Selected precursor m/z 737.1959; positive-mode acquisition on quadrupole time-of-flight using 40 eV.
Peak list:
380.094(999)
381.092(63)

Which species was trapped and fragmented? [2M+Na]+
So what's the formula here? C17H13F2N5O2
What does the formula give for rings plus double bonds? 13
